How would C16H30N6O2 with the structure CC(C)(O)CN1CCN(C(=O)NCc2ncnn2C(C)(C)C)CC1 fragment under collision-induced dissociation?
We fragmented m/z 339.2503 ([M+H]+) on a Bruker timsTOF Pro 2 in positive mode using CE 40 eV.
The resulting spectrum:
185.129:9[C9H17N2O2+]  167.118:9[C9H15N2O+]  159.150:62[C8H19N2O+]  141.139:100[C8H17N2+]  125.046:57[C4H5N4O+]  112.112:8[C7H14N+]  98.097:3[C6H12N+]  86.097:5[C5H12N+]  85.076:4[C4H9N2+]  84.069:2[C4H8N2+]  82.040:28[C3H4N3+]
